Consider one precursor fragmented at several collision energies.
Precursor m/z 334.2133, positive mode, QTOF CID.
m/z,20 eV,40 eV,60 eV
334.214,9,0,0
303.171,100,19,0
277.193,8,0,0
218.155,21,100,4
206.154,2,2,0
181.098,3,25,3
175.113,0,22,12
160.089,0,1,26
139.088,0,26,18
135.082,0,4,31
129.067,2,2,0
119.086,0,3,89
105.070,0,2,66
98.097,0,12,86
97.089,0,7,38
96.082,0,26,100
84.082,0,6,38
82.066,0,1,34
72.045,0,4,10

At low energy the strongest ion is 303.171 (C17H23N2O3+), but at high energy 96.082 (C6H10N+) outgrows it.
Adduct	[M+H]+
Fragments	303.171 C17H23N2O3+, 218.155 C14H20NO+, 181.098 C9H13N2O2+, 175.113 C12H15O+, 160.089 C9H10N3+, 139.088 C7H11N2O+, 135.082 C9H11O+, 119.086 C9H11+
Formula	C18H27N3O3
Smiles	CNC(=O)NC(=O)CCN1CCC(Oc2cc(C)ccc2C)CC1
